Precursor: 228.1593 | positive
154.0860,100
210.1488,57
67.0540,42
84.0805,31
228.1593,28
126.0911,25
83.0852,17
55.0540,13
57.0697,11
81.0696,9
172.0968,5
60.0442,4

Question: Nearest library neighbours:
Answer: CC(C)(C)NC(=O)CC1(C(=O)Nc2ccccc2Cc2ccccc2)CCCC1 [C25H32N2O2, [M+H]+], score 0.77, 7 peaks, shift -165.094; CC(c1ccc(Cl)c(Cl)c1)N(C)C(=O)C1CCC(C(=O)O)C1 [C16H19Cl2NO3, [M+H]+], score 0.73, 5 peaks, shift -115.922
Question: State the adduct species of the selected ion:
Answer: [M+H]+
Question: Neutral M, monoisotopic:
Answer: 227.1521
Question: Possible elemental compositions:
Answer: C12H21NO3 (-0.5 ppm)
Question: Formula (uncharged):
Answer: C12H21NO3
Question: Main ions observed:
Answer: 210.1488 C12H20NO2+, 154.0860 C8H12NO2+, 126.0911 C7H12NO+, 84.0805 C5H10N+, 67.0540 C5H7+
Question: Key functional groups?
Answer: carboxylic acid, amide
Question: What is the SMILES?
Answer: CC(C)(C)NC(=O)CC1(C(=O)O)CCCC1
Question: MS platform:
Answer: Orbitrap ID-X
Question: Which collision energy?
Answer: merged NCE 15/20/30/60
